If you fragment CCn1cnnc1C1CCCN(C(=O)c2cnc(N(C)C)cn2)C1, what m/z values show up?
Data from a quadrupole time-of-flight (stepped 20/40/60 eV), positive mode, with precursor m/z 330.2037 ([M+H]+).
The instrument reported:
(80.037 0.26) <C4H4N2+>
(95.061 0.88) <C5H7N2+>
(122.072 0.24) <C6H8N3+>
(150.067 0.83) <C7H8N3O+>
(164.119 0.02) <C9H14N3+>
(207.124 0.05) <C10H15N4O+>
(330.205 1.00) <C16H24N7O+>
CCS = 181.7
